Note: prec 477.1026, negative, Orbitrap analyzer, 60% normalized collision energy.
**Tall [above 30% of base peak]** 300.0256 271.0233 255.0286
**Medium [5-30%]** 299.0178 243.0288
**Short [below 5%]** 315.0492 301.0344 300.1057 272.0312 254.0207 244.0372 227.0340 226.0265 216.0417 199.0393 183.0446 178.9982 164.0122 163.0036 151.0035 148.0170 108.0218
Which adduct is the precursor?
[M-H]-
Monoisotopic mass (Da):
478.1111
Which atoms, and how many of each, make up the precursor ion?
C22H21O12-
Annotate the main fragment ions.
300.0256 C15H8O7-; 299.0178 C15H7O7-; 271.0233 C14H7O6-; 255.0286 C14H7O5-
Formula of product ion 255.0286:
C14H7O5-
Lost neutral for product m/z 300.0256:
C7H13O5
Any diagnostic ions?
151.0035 = flavonoid A-ring RDA ion (1,3A-)
Candidate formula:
C22H22O12
Anyone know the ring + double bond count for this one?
12
Which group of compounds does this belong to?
Flavonoid glycosides
Can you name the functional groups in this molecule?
phenol, alcohol, methoxy, glycoside, benzene ring
Tentative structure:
COc1c(-c2ccc(O)c(OC3OC(CO)C(O)C(O)C3O)c2)oc2cc(O)cc(O)c2c1=O
